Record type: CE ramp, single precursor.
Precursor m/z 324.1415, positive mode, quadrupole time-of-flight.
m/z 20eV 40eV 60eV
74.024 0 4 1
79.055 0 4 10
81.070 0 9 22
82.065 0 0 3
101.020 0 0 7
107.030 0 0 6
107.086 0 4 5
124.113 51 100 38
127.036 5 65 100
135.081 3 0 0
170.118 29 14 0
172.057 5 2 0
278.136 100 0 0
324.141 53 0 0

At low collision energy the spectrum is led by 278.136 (C16H18F2NO+); at high energy, 127.036 (C7H5F2+) takes over.
Precursor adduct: [M+H]+
Neutral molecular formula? C17H19F2NO3
Compound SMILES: O=C(O)C1CC2CCCCC2N1C(=O)Cc1cccc(F)c1F
